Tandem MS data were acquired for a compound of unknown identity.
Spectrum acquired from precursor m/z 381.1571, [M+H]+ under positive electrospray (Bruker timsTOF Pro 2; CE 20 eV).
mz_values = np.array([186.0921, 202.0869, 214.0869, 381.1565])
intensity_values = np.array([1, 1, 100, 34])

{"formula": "C20H20N4O4", "smiles": "COc1cccc(Oc2ncccc2CNC(=O)c2c(C)c(C)n[nH]c2=O)c1"}
